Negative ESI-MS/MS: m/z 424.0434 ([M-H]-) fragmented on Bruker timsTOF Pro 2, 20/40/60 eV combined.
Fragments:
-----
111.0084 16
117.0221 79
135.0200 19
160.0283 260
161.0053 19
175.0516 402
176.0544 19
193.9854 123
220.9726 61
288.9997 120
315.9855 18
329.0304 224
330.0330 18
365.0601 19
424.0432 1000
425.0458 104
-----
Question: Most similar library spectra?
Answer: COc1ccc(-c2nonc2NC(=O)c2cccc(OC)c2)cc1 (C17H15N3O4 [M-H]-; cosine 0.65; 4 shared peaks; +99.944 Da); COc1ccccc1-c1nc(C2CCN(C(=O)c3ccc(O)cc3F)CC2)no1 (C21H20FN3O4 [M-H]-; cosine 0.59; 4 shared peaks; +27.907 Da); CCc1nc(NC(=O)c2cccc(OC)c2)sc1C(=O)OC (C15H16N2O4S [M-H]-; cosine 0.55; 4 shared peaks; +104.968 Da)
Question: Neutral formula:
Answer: C20H15N3O4S2
Question: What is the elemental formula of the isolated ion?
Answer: C20H14N3O4S2-
Question: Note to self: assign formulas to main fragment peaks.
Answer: 193.9854 C7H4N3S2-; 117.0221 C7H3NO-
Question: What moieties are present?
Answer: amide; methoxy; benzene ring; furan; thiophene; thiazole
Question: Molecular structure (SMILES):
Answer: O=C(Nc1sc(NC(=O)c2ccc(OC)cc2)nc1-c1cccs1)c1ccco1
